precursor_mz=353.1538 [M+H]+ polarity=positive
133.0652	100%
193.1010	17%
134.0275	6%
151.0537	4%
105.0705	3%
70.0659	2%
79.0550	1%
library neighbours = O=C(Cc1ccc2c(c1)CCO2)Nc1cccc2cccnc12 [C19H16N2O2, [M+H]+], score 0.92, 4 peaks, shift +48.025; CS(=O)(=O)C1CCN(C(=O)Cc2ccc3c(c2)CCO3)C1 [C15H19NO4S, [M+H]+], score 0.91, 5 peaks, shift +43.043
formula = C17H24N2O4S
fragments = 151.0537 C4H11N2O2S+, 134.0275 C4H8NO2S+, 133.0652 C9H9O+
name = 1-[2-(2,3-dihydro-1-benzofuran-5-yl)acetyl]-N-(propan-2-yl)pyrrolidine-3-sulfonamide
smiles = CC(C)NS(=O)(=O)C1CCN(C(=O)Cc2ccc3c(c2)CCO3)C1
instrument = Bruker timsTOF Pro 2
collision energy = 40 eV
ccs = 186.3
